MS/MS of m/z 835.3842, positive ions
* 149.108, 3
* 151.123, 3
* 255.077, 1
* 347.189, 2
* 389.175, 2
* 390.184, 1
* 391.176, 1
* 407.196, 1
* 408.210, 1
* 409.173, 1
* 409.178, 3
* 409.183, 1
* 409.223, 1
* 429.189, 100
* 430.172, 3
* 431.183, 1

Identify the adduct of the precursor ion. [2M+Na]+. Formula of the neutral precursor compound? C21H25F3N4O. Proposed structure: CC1c2cccn2CCN1CC(=O)Nc1cc(C(F)(F)F)ccc1N1CCCC1. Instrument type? Bruker timsTOF Pro 2. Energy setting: 60 eV. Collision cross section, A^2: 276.6.
